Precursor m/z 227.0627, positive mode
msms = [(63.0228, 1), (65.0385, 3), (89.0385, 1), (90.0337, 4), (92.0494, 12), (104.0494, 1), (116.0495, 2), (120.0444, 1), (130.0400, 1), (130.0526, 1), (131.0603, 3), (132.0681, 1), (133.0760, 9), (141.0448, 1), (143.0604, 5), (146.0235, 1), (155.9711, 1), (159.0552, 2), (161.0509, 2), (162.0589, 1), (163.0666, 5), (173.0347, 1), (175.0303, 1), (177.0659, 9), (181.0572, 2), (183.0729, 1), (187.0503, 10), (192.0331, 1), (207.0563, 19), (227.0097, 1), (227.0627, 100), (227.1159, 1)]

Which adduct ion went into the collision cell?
[M+H]+
Which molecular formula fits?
C10H8F2N2O2
Determine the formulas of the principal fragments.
207.0563 C10H8FN2O2+, 187.0503 C10H7N2O2+, 177.0659 C9H9N2O2+, 163.0666 C9H8FN2+, 143.0604 C9H7N2+, 133.0760 C8H9N2+, 131.0603 C8H7N2+
Neutral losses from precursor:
FH (hydrogen fluoride) to 207.0563
Inferred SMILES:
Cn1c(C(F)F)nc2cc(C(=O)O)ccc21
Instrument:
Orbitrap ID-X
Collision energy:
stepped or merged NCE 15/20/45/60
